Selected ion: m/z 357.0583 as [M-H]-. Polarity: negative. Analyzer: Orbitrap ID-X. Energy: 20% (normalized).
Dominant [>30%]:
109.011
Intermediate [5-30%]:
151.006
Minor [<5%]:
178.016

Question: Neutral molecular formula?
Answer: C17H15ClN4OS
Question: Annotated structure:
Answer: O=C(NCCSc1ccccc1)c1cc(-n2cnnc2)ccc1Cl
